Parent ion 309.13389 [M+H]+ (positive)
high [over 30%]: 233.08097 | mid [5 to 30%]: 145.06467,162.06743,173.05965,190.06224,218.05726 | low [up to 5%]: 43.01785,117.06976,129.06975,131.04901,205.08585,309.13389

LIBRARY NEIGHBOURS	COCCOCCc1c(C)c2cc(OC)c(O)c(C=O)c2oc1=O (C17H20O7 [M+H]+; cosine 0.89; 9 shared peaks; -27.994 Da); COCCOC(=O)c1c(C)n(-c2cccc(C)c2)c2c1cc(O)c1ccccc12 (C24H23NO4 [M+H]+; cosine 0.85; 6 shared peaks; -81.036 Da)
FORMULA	C16H20O6
GROUPS	phenol; methoxy; benzene ring
SMILES	C(COCCc1c(C)c2cc(OC)c(O)cc2oc1=O)OC
INSTRUMENT	Orbitrap ID-X
COLLISION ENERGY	stepped or merged NCE 15/20/60
